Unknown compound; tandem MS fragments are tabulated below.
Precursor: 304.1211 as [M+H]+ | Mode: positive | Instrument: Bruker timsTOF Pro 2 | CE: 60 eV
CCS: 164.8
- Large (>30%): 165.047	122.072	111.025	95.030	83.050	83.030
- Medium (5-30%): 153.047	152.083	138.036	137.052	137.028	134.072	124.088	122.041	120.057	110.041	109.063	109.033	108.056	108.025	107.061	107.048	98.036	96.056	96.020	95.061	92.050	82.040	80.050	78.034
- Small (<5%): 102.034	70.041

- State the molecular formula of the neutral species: C14H14FN5O2
- Identify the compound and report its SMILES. N(CC1CCOC1c1ncn[nH]1)c1nc2cc(F)ccc2o1
